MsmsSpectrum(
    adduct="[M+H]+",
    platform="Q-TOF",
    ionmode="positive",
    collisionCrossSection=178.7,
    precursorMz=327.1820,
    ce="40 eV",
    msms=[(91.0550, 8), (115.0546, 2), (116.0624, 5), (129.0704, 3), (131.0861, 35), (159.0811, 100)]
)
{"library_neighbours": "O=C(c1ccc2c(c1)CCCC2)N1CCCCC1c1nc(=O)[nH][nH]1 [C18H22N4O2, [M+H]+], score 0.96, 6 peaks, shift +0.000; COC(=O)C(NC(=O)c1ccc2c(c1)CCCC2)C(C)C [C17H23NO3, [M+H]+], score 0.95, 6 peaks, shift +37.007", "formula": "C18H22N4O2", "diagnostic_ions": "91.0550 = benzyl/tropylium", "rdbe": "10", "name": "3-(1-methyl-1H-1,2,4-triazol-5-yl)-4-(7-methyl-2,3-dihydro-1H-indene-4-carbonyl)morpholine", "smiles": "C1CCc2c(C)ccc(C(=O)N3CCOCC3c3ncnn3C)c21"}
